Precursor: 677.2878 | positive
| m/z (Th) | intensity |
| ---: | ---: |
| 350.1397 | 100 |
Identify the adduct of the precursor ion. [2M+Na]+. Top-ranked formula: C17H18FN5O. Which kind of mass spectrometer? Bruker timsTOF Pro 2. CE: 60 eV. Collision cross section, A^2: 247.4.
